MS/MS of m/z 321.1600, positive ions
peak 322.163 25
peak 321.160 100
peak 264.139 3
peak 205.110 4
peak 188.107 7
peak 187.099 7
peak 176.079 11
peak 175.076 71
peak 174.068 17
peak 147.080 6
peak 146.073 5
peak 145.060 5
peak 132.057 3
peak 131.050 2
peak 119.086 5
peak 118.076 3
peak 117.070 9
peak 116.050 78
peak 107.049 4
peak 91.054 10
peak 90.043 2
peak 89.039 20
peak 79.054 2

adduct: [M+H]+
formula: C20H20N2O2
diagnostic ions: 91.054 = benzyl/tropylium
name: N-[(4-cyanophenyl)methyl]-3-hydroxy-N-methyl-5,6,7,8-tetrahydronaphthalene-2-carboxamide
smiles: CN(Cc1ccc(C#N)cc1)C(=O)c1cc2c(cc1O)CCCC2
instrument: Bruker timsTOF Pro 2
collision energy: stepped 20/40/60 eV
ccs: 184.6
